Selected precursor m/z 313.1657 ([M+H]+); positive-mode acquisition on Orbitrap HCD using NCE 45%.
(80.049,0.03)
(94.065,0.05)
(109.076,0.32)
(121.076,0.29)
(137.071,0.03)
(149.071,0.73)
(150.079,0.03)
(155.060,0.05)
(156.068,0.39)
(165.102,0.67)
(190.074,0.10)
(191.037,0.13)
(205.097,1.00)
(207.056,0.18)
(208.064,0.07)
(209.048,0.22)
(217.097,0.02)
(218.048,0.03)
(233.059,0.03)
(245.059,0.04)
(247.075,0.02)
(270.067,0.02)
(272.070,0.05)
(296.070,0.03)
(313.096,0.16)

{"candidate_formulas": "C17H20N4O2 (-0.6 ppm), C17H28OS2 (+0.9 ppm), C10H20N10S (-2.8 ppm), C12H23F3N4S (-3.6 ppm); 17 CHNOPSFCl formulas within 5 ppm", "formula": "C17H20N4O2", "fragments": "205.097 C11H13N2O2+, 165.102 C9H13N2O+, 156.068 C10H8N2+, 149.071 C8H9N2O+, 109.076 C6H9N2+"}
